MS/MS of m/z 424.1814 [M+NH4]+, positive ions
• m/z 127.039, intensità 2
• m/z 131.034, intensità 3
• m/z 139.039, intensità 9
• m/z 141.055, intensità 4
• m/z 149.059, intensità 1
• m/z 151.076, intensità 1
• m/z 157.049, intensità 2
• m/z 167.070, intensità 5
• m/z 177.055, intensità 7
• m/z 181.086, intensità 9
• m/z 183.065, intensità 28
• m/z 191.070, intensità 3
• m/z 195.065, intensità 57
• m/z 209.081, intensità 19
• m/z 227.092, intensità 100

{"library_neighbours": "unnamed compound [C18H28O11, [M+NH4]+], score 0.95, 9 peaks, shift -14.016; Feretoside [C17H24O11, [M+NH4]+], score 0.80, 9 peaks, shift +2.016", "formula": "C17H26O11", "rdbe": "5", "class": "Organic oxygen compounds > Organooxygen compounds > Carbohydrates and carbohydrate conjugates", "smiles": "COC(=O)C1=COC(OC2OC(CO)C(O)C(O)C2O)C2C(C)OC(O)CC12", "name": "Morroniside", "instrument": "Orbitrap ID-X", "collision_energy": "20% (normalized)"}
